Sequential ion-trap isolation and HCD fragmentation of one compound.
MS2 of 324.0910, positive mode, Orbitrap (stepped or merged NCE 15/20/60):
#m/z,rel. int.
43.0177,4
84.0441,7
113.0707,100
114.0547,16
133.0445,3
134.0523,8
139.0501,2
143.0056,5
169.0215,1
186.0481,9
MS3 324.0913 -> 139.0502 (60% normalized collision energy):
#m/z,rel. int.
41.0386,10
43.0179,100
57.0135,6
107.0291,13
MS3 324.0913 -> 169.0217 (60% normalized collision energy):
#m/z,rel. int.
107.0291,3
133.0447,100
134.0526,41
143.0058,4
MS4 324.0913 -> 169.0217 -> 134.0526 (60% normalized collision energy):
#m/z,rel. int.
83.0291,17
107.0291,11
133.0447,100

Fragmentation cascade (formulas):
C15H16ClFN3O2+ -(C9H9ClFN)-> C6H7N2O2+
C15H16ClFN3O2+ -(C6H9N3O2)-> C9H7ClF+ -(Cl)-> C9H7F+
Question: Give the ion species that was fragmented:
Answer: [M+H]+
Question: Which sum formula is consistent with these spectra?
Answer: C15H15ClFN3O2
Question: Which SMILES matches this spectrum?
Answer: Cc1cc(CNC(=O)NC2CC2c2ccc(Cl)c(F)c2)no1
